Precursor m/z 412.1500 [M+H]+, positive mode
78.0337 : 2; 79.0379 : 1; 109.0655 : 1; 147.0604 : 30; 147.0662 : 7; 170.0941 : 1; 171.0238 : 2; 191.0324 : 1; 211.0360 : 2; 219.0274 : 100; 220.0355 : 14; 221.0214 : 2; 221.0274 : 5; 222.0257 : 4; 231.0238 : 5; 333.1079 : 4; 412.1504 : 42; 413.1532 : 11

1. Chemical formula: C22H22FN3O2S
2. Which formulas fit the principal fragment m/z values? 219.0274 C12H8FOS+
3. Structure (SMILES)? COc1ccnc(N2CCN(C(=O)c3cc(C)c(-c4ccc(F)cc4)s3)CC2)c1
4. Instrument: Bruker timsTOF Pro 2
5. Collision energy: stepped 20/40/60 eV
6. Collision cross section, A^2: 197.6
